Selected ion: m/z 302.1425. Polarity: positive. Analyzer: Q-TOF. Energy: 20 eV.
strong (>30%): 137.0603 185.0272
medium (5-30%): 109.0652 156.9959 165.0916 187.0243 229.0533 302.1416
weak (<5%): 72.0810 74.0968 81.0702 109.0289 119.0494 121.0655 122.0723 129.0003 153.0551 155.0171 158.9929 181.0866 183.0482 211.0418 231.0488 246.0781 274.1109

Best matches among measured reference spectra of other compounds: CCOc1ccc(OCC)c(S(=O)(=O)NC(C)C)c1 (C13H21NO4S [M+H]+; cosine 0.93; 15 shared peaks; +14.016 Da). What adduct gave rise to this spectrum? [M+H]+. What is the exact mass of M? 301.1348. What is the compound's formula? C14H23NO4S. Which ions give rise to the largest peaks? 185.0272 C8H9O3S+; 165.0916 C10H13O2+; 137.0603 C8H9O2+. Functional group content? sulfonamide, benzene ring. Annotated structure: CCOc1ccc(OCC)c(S(=O)(=O)NCC(C)C)c1.
